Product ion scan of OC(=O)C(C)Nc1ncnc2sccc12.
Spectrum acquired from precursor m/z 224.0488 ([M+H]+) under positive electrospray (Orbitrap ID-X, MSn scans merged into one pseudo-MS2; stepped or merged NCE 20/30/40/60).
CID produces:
DOMINANT (over 30%): 151.032, 178.043
INTERMEDIATE (5 to 30%): 63.023, 64.018, 80.049, 90.034, 97.011, 110.006, 124.021, 125.017, 134.006, 135.001, 152.016, 224.049
MINOR (up to 5%): 44.049, 107.990
